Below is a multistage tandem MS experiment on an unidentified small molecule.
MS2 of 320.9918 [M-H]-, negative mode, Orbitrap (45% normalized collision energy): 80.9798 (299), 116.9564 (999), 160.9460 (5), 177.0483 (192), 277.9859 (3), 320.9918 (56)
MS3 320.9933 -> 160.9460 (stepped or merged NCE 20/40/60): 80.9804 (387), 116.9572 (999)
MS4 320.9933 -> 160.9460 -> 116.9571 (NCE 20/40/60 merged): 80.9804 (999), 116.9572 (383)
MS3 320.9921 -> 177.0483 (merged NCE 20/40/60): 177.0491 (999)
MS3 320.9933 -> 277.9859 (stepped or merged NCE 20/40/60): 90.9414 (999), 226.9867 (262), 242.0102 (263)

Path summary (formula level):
C14H10ClN2OS2- -(CHNO)-> C13H9ClNS2-
Q: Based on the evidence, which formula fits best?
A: C14H11ClN2OS2
Q: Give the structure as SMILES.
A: c1(C(=O)Nc2nc3c(CC)cccc3s2)ccc(Cl)s1
